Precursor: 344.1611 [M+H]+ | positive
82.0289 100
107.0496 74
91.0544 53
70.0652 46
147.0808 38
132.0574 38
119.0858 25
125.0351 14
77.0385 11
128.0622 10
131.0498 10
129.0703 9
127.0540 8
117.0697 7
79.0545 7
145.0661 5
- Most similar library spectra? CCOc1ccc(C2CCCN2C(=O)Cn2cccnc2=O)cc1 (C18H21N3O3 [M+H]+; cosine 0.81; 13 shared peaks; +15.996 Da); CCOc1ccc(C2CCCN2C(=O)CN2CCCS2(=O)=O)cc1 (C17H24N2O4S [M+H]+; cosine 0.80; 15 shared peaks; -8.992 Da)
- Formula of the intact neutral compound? C18H21N3O4
- Any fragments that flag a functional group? 91.0544 = benzyl/tropylium; 77.0385 = phenyl; 70.0652 = pyrrolinium (proline/pyrrolidine immonium)
- Title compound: 1-{2-[2-(4-ethoxyphenyl)pyrrolidin-1-yl]-2-oxoethyl}-1,2,3,4-tetrahydropyrimidine-2,4-dione
- Elucidated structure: C(C(=O)N1CCCC1c1ccc(OCC)cc1)n1ccc(=O)[nH]c1=O
- Instrument: Bruker timsTOF Pro 2
- Energy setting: 60 eV
- CCS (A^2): 178.2
